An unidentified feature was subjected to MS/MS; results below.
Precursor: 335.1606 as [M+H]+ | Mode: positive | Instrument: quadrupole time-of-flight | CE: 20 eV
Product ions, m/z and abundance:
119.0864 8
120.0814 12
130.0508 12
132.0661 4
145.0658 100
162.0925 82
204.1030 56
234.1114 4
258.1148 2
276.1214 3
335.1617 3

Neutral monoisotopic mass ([M+H]+): 335.1606 - 1.0073 = 334.1533 Da
Exam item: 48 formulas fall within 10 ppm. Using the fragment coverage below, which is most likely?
C17H22N2O5 +1.4 ppm, 97%
C15H19FN6O2 -6.1 ppm, 95%
C16H23N4O2P -7.6 ppm, 95%
Parsimony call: C17H22N2O5 (+1.4 ppm, RDBE 8) beats C15H19FN6O2, which covers the fragments equally but needs more heteroatom kinds.
Annotated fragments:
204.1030 C12H14NO2+, loss of C5H9NO3
162.0925 C10H12NO+, loss of C7H11NO4
145.0658 C10H9O+, loss of C7H14N2O4
130.0508 C5H8NO3+, loss of C12H15NO2
120.0814 C8H10N+, loss of C9H13NO5
Pretty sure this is 4-[3-acetamido-3-(4-methylphenyl)propanoyl]morpholine-3-carboxylic acid, C17H22N2O5, SMILES CC(=O)NC(CC(=O)N1CCOCC1C(=O)O)c1ccc(C)cc1.
